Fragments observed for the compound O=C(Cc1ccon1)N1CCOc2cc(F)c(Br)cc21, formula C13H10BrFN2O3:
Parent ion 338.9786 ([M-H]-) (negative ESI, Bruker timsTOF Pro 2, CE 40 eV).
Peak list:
abundant (>30%): 229.963 [C8H6BrFNO-] 78.919 [Br-]
less abundant (5-30%): 150.035 131.037 [C8H5NO-] 130.028 [C8H4NO-] 109.019 108.009 [C5H2NO2-] 80.014 [C4H2NO-]
CCS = 165.0
